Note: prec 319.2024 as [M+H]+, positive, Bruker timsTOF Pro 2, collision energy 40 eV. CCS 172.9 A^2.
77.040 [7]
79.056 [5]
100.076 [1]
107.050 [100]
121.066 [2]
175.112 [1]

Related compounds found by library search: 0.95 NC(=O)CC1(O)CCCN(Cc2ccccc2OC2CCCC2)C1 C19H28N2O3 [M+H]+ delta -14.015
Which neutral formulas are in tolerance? C18H26N2O3 (+2.5 ppm), C17H31ClO3 (-3.3 ppm), C13H27ClN6O (+5.1 ppm); 17 CHNOPSFCl formulas within 10 ppm
Elemental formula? C18H26N2O3
Marker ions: 77.040 = phenyl
Sum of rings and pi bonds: 7
What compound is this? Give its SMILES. C1C(OC)CC(C(N)=O)N1Cc1ccccc1OC1CCCC1
Name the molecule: (2S,4S)-1-{[2-(cyclopentyloxy)phenyl]methyl}-4-methoxypyrrolidine-2-carboxamide
